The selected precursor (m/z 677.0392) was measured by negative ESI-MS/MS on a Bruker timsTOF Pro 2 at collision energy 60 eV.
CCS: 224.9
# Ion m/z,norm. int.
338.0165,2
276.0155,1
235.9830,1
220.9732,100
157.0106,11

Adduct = [2M-H]-
Neutral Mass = 339.0224
Formula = C11H11F2NO7S
Fragments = 157.0106 C7H3F2O2-
Groups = carboxylic acid; alcohol; sulfonamide; benzene ring
Name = (2S,3S)-2-(2,2-difluoro-1,3-dioxaindane-5-sulfonamido)-3-hydroxybutanoic acid
Smiles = OC(=O)C(NS(=O)(=O)c1ccc2c(c1)OC(F)(F)O2)C(C)O
